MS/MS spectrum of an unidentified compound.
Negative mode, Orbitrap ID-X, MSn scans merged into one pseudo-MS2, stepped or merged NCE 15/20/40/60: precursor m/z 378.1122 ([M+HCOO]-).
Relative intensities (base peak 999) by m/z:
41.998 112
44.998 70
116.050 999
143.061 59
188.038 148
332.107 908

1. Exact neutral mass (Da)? 333.1147
2. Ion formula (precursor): C17H20N3O5S-
3. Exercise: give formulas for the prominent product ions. 332.107 C16H18N3O3S-, 188.038 C7H10NO3S-, 41.998 CNO-
4. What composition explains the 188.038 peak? C7H10NO3S-
5. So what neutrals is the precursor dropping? CH2O2 (formic acid from the adduct) to 332.107
6. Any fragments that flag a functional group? 41.998 = cyanate
7. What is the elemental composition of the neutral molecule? C16H19N3O3S
8. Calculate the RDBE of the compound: 9
9. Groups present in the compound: amide; sulfone; benzene ring; pyrazole
10. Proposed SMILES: O=C(NCC1CCCS(=O)(=O)C1)c1ccnn1-c1ccccc1
